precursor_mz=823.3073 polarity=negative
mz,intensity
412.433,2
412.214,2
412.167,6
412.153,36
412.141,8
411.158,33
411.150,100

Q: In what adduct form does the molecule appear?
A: [2M-H]-
Q: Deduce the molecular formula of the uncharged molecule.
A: C21H24N4O3S
Q: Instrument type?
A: Bruker timsTOF Pro 2
Q: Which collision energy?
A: 20 eV
